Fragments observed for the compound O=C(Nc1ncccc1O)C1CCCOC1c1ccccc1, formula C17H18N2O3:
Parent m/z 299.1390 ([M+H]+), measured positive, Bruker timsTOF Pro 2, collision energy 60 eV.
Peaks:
# big peaks [> 30 %]
94.030 [C5H4NO+] / 137.035 [C6H5N2O2+] / 91.055 [C7H7+]
# mid-size peaks [5–30 %]
115.055 [C9H7+] / 111.056 [C5H7N2O+] / 117.071 [C9H9+] / 128.063 [C10H8+] / 112.040 [C5H6NO2+] / 129.070 [C10H9+]
# small peaks [≤ 5 %]
93.046 [C5H5N2+] / 105.071 [C8H9+] / 127.055 [C10H7+]
